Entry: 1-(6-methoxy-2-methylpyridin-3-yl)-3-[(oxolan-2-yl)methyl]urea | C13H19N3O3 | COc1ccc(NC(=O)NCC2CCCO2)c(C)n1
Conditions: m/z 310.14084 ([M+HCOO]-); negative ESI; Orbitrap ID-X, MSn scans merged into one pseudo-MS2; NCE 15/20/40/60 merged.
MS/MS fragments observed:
**High, over 30%** 44.99771, 122.04854 [C6H6N2O-], 137.07191 [C7H9N2O-], 264.13552 [C13H18N3O3-]
